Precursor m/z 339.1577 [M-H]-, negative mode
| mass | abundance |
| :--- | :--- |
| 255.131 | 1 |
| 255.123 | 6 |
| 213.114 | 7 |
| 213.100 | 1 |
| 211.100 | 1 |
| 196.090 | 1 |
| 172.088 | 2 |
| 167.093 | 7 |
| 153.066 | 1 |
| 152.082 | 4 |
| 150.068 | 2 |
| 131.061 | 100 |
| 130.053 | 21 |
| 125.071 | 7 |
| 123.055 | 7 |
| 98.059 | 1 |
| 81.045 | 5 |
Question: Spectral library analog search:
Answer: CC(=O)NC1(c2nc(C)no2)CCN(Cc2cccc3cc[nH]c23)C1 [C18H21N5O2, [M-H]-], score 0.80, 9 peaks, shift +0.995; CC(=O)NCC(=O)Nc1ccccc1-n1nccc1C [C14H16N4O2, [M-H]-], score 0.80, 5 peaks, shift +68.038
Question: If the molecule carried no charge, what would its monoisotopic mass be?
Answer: 340.1648
Question: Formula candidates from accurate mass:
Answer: C17H20N6O2 (+0.6 ppm), C12H23F3N6S (-2.1 ppm), C22H25FS (-3.3 ppm), C15H19F3N6 (+7.8 ppm); 45 CHNOPSFCl formulas within 10 ppm
Question: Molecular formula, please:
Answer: C17H20N6O2
Question: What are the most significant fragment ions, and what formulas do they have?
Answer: 213.114 C12H13N4-, 167.093 C7H11N4O-, 131.061 C8H7N2-, 130.053 C8H6N2-, 123.055 C6H7N2O-
Question: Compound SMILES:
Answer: c12cc(CN3CCC(NC(C)=O)(c4nc(C)no4)C3)ccc1cn[nH]2
Question: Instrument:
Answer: Bruker timsTOF Pro 2
Question: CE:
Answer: 40 eV
Question: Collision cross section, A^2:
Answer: 180.2
